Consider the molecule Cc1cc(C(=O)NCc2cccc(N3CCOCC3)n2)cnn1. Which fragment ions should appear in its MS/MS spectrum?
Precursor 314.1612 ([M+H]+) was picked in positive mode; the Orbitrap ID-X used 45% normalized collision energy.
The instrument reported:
220.108:20[C11H14N3O2+] 195.113:6 192.113:19[C10H14N3O+] 177.102:100[C10H13N2O+] 175.087:7[C10H11N2O+] 149.071:5[C8H9N2O+] 147.092:10[C9H11N2+] 134.084:14[C8H10N2+] 134.060:7[C8H8NO+] 133.076:28[C8H9N2+] 132.068:6[C8H8N2+] 123.055:23[C6H7N2O+] 121.076:6[C7H9N2+] 120.068:7[C7H8N2+] 106.065:19 95.060:44[C5H7N2+]
